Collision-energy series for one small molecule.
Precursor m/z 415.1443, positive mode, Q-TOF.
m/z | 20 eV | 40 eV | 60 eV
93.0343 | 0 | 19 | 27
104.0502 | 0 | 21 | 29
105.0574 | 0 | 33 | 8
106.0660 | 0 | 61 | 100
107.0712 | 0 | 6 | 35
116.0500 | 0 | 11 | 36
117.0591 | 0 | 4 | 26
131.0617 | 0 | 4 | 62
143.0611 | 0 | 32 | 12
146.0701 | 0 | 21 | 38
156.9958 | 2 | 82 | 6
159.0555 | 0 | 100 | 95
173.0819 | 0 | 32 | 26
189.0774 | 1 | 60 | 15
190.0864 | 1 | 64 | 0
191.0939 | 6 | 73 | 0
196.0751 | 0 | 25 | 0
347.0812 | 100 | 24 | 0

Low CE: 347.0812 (C15H15N4O4S+) most intense. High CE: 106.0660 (C7H8N+) most intense.
1. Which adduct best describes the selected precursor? [M+H]+
2. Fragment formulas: 347.0812 C15H15N4O4S+; 191.0939 C9H11N4O+; 189.0774 C9H9N4O+; 173.0819 C9H9N4+; 159.0555 C9H7N2O+; 156.9958 C6H5O3S+; 146.0701 C8H8N3+; 106.0660 C7H8N+
3. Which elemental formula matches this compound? C20H22N4O4S
4. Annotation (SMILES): Cc1c(NS(=O)(=O)c2ccc(OC3CCCC3)cc2)cccc1-n1cn[nH]c1=O
